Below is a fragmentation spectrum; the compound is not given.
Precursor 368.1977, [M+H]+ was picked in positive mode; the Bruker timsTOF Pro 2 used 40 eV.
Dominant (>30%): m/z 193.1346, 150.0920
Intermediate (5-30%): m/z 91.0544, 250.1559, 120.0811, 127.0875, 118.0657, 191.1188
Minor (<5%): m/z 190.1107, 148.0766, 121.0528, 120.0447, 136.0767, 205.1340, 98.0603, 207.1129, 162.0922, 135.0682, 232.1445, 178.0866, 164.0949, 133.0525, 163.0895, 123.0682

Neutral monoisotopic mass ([M+H]+): 368.1977 - 1.0073 = 367.1904 Da
Within 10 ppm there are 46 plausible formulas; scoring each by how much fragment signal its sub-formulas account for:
C14H25N9OS +0.4 ppm, 100%
C18H26FN3O4 -0.8 ppm, 100%
C21H25N3O3 +2.3 ppm, 100%
C16H26ClN7O +4.6 ppm, 100%
Parsimony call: C21H25N3O3 (+2.3 ppm, RDBE 11) beats C14H25N9OS, which covers the fragments equally but needs more heteroatom kinds.
MS2 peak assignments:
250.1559 C13H20N3O2+, loss of C8H6O
193.1346 C11H17N2O+, loss of C10H9NO2
191.1188 C11H15N2O+, loss of C10H11NO2
190.1107 C11H14N2O+, loss of C10H12NO2
150.0920 C9H12NO+, loss of C12H14N2O2
127.0875 C6H11N2O+, loss of C15H15NO2
120.0811 C8H10N+, loss of C13H16N2O3
118.0657 C8H8N+, loss of C13H18N2O3
91.0544 C7H7+, loss of C14H19N3O3; benzyl/tropylium
Formula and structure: C21H25N3O3; COc1ccccc1N1CCN(C(=O)CNC(=O)Cc2ccccc2)CC1
